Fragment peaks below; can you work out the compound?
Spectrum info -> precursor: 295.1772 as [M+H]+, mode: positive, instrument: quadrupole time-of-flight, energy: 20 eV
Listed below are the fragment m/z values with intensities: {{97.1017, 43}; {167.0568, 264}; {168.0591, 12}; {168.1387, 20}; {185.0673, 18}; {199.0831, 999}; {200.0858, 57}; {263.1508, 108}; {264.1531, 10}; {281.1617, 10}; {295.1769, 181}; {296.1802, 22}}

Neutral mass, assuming [M+H]+: 295.1772 - 1.0073 = 294.1699 Da.
Accurate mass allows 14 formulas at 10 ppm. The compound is C14H22N4O3 (+2.5 ppm, 6 rings plus double bonds).
Interpretation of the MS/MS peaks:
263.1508 C13H19N4O2+, loss of methanol (CH4O)
199.0831 C7H11N4O3+, loss of C7H12
167.0568 C6H7N4O2+, loss of C8H16O
97.1017 C7H13+, loss of C7H10N4O3
The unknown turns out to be methyl 1-{[methyl(2-methylcyclohexyl)carbamoyl]methyl}-1H-1,2,4-triazole-3-carboxylate; its formula is C14H22N4O3 and its SMILES is COC(=O)c1ncn(CC(=O)N(C)C2CCCCC2C)n1.
Without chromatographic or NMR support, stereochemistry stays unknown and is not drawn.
